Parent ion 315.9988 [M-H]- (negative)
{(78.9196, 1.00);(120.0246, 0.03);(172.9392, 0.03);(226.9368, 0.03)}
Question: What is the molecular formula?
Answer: C12H13BrFNO3
Question: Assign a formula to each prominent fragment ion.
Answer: 172.9392 C6H3BrF-; 78.9196 Br-
Question: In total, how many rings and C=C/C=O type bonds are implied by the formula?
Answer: 6
Question: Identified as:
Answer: methyl 2-[(3-bromo-4-fluorophenyl)formamido]butanoate
Question: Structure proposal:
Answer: CCC(NC(=O)c1ccc(F)c(Br)c1)C(=O)OC
Question: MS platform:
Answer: Bruker timsTOF Pro 2
Question: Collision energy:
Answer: 40 eV
Question: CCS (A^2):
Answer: 163.0
